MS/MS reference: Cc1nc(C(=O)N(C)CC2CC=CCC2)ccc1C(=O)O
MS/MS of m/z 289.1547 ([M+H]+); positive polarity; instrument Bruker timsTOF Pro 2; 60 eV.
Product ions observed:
<peaks>
  <pt mz="63.023" intensity="16"/>
  <pt mz="65.039" intensity="10" ion="C5H5+"/>
  <pt mz="66.034" intensity="9" ion="C4H4N+"/>
  <pt mz="67.055" intensity="19" ion="C5H7+"/>
  <pt mz="77.039" intensity="18" ion="C6H5+"/>
  <pt mz="79.055" intensity="11" ion="C6H7+"/>
  <pt mz="80.050" intensity="37" ion="C5H6N+"/>
  <pt mz="90.034" intensity="99" ion="C6H4N+"/>
  <pt mz="91.055" intensity="10" ion="C7H7+"/>
  <pt mz="93.034" intensity="46" ion="C6H5O+"/>
  <pt mz="93.070" intensity="9" ion="C7H9+"/>
  <pt mz="94.029" intensity="36" ion="C5H4NO+"/>
  <pt mz="95.085" intensity="11" ion="C7H11+"/>
  <pt mz="108.045" intensity="43" ion="C6H6NO+"/>
  <pt mz="118.029" intensity="100" ion="C7H4NO+"/>
  <pt mz="136.040" intensity="40" ion="C7H6NO2+"/>
</peaks>
